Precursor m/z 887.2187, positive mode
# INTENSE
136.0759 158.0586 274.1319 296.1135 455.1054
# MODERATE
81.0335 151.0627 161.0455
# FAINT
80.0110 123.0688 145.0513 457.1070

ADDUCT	[2M+Na]+
FORMULA	C21H21FN2O5S
FRAGMENTS	136.0759 C8H10NO+, 81.0335 C5H5O+
SMILES	COc1ccccc1N(CC(=O)N(C)Cc1ccco1)S(=O)(=O)c1ccc(F)cc1
INSTRUMENT	Bruker timsTOF Pro 2
COLLISION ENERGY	60 eV
CCS	285.1
